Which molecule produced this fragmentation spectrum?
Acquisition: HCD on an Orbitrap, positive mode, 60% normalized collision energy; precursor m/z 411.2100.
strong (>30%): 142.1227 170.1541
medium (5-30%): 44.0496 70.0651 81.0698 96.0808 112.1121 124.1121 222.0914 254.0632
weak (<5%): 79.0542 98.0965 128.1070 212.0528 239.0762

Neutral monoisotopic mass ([M+H]+): 411.2100 - 1.0073 = 410.2027 Da
48 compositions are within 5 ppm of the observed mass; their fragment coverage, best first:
C24H30N2O2S -0.2 ppm, 100%
C14H28F2N8O2S +0.8 ppm, 98%
C16H26N8O5 +0.3 ppm, 96%
On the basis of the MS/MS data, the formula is C24H30N2O2S (-0.2 ppm; 11 rings and double bonds).
The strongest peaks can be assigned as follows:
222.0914 C15H12NO+, loss of C9H19NOS
170.1541 C10H20NO+, loss of C14H11NOS
142.1227 C8H16NO+, loss of C16H15NOS
112.1121 C7H14N+, loss of C17H17NO2S
96.0808 C6H10N+, loss of C18H21NO2S
70.0651 C4H8N+, loss of C20H23NO2S
44.0496 C2H6N+, loss of C22H25NO2S
Assign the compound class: Benzothiazines / Phenothiazines
Everything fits Piperacetazine, C24H30N2O2S, SMILES CC(=O)c1ccc2c(c1)N(CCCN1CCC(CCO)CC1)c1ccccc1S2.
Caveat: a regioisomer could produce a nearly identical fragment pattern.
